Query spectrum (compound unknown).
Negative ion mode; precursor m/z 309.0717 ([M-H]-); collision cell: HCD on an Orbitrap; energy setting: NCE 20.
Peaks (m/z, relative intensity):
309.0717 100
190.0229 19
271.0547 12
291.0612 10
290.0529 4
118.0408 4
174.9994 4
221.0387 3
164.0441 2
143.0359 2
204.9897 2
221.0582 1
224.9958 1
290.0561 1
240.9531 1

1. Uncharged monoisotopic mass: 310.0790
2. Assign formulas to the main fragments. 291.0612 C12H6F3N6-, 271.0547 C12H5F2N6-, 190.0229 C6H3F3N3O-, 118.0408 C6H4N3-
3. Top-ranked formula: C12H9F3N6O
4. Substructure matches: amide; pyridine; pyrazole; trifluoromethyl
5. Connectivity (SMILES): Cn1cc(NC(=O)c2ccc3nncn3c2)c(C(F)(F)F)n1
